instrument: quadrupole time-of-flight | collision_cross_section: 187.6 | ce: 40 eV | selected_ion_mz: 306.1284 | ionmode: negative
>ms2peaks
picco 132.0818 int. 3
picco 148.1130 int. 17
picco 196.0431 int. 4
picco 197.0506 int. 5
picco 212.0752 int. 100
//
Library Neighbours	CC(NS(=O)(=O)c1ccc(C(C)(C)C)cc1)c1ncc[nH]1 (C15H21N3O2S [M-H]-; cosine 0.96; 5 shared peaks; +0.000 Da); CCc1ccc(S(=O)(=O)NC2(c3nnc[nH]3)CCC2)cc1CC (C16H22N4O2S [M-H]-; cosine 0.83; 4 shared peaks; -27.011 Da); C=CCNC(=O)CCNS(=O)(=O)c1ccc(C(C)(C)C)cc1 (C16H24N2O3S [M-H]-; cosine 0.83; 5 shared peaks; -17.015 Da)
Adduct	[M-H]-
Candidate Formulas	C15H21N3O2S (+0.7 ppm), C20H18FNO (-5.1 ppm), C7H17F4N7O2 (-7.5 ppm); 31 CHNOPSFCl formulas within 10 ppm
Formula	C15H21N3O2S
Groups	sulfonamide; benzene ring; pyrazole
Smiles	CC(NS(=O)(=O)c1ccc(C(C)(C)C)cc1)c1cc[nH]n1
Name	4-tert-butyl-N-[1-(1H-pyrazol-3-yl)ethyl]benzene-1-sulfonamide
